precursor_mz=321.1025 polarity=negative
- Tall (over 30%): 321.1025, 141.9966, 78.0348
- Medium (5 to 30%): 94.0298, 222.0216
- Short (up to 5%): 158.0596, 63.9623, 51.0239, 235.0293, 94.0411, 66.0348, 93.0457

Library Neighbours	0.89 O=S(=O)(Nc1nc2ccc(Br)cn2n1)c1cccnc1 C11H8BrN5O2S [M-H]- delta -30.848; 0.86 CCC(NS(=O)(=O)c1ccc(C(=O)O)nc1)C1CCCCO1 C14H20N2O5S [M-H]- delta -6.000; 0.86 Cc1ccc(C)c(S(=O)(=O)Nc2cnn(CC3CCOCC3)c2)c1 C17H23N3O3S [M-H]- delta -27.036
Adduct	[M-H]-
Candidate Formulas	C14H18N4O3S (-0.6 ppm), C13H20ClFN2O4 (+0.7 ppm), C17H14F4N2 (+1.4 ppm), C15H19N2O4P (+4.8 ppm); 30 CHNOPSFCl formulas within 5 ppm
Formula	C14H18N4O3S
Fragments	141.9966 C5H4NO2S-; 94.0298 C5H4NO-; 78.0348 C5H4N-
Rdbe	8
Smiles	O=S(=O)(Nc1cnn(CC2CCCCO2)c1)c1cccnc1
Instrument	Orbitrap ID-X, MSn scans merged into one pseudo-MS2
Collision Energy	stepped or merged NCE 20/40/60
